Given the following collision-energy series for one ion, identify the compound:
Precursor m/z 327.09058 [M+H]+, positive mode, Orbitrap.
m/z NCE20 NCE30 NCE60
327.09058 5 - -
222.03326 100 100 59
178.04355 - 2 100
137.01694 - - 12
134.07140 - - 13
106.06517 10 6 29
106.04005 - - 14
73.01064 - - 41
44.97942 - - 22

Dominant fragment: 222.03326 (C9H8N3O2S+) at low energy, 178.04355 (C8H8N3S+) at high energy.
Fragments: 222.03326 C9H8N3O2S+, 178.04355 C8H8N3S+, 106.06517 C7H8N+
Formula: C16H14N4O2S
Smiles: Cc1nc(-c2ncccn2)sc1C(=O)OC(C)c1ccncc1
